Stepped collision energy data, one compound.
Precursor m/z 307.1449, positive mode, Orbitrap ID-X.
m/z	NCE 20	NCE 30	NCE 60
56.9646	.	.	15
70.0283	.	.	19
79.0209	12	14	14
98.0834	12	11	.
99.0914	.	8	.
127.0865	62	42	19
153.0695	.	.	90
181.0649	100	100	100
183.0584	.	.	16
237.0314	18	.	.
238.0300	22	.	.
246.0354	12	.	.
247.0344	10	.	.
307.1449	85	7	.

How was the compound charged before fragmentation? [M+H-H2O]+. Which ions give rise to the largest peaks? 181.0649 C13H9O+; 153.0695 C12H9+; 127.0865 C6H11N2O+; 70.0283 C3H4NO+. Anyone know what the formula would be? C19H20N2O3. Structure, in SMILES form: CN1CCN(C(=O)c2ccccc2-c2ccccc2C(=O)O)CC1.
